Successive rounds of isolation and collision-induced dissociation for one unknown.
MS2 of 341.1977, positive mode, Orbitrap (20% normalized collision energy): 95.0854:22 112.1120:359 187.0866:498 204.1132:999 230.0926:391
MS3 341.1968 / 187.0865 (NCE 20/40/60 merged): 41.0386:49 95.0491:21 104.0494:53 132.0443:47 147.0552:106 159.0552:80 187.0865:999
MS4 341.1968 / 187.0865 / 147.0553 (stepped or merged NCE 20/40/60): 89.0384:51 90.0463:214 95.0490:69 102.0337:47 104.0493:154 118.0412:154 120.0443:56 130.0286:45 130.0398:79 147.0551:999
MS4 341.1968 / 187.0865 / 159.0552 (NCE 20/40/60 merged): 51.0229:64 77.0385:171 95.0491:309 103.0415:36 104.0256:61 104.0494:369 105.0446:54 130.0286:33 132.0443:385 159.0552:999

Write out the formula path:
C19H25N4O2+, minus C8H14N2O gives C11H11N2O+, minus C3H4 gives C8H7N2O+
C19H25N4O2+, minus C8H14N2O gives C11H11N2O+, minus C2H4 gives C9H7N2O+
ADDUCT: [M+H]+
FORMULA: C19H24N4O2
SMILES: c1ccc2cnn(CC(C)NC(=O)NC3CC4CCC3C4)c(=O)c2c1
